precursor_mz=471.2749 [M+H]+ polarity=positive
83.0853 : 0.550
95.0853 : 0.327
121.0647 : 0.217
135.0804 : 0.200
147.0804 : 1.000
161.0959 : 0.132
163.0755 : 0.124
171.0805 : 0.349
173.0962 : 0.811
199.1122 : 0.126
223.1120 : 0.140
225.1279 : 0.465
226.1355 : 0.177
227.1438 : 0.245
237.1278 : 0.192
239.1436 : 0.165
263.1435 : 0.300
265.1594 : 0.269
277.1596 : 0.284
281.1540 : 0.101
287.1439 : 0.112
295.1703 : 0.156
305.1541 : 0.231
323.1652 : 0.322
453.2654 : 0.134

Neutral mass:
470.2668
Possible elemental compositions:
C29H34N4O2 (-1.2 ppm), C28H38O6 (+1.7 ppm), C21H35FN6O5 (+4.9 ppm); 60 CHNOPSFCl formulas within 5 ppm
Identify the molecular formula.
C28H38O6
What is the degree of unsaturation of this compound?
10
Structural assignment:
CC12C=CC(=O)C=C1CCC1C2C(O)CC2(C)C1CC1OC(C3CCCCC3)OC12C(=O)CO
Compound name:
Desisobutyrylciclesonide
Which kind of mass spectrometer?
Orbitrap ID-X
Collision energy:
30% (normalized)
